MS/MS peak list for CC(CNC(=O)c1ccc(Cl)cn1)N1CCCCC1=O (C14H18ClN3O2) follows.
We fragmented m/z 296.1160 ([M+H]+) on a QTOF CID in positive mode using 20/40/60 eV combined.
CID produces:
82.066 | 4 (C5H8N+) / 96.081 | 3 (C6H10N+) / 111.995 | 20 (C5H3ClN+) / 112.113 | 10 (C7H14N+) / 139.123 | 4 (C8H15N2+) / 139.990 | 6 (C6H3ClNO+) / 140.108 | 100 (C8H14NO+) / 179.038 | 3 (C9H8ClN2+) / 197.048 | 11 (C9H10ClN2O+) / 278.106 | 5 (C14H17ClN3O+) / 296.117 | 14 (C14H19ClN3O2+)
